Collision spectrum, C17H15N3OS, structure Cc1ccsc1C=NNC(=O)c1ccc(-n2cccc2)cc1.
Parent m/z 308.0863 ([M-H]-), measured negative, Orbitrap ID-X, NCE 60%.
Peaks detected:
41.998 999 CNO-
82.995 49 C4H3S-
97.011 138 C5H5S-
109.011 75 C6H5S-
137.006 66
140.050 62 C10H6N-
142.065 93 C10H8N-
167.061 597 C11H7N2-
